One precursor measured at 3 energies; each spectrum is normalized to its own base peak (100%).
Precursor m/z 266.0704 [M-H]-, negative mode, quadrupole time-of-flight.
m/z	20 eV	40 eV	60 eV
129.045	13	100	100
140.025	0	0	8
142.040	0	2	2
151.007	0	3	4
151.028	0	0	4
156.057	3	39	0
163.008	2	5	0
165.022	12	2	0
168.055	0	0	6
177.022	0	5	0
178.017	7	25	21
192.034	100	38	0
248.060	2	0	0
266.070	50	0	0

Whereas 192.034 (C9H7ClN3-) is the most intense fragment under gentle conditions, 129.045 (C8H5N2-) prevails under harsh ones.
Question: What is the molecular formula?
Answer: C12H14ClN3O2
Question: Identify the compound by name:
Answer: (2R)-1-[(6-chloro-1,8-naphthyridin-2-yl)amino]-3-methoxypropan-2-ol
Question: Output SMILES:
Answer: COCC(O)CNc1ccc2cc(Cl)cnc2n1
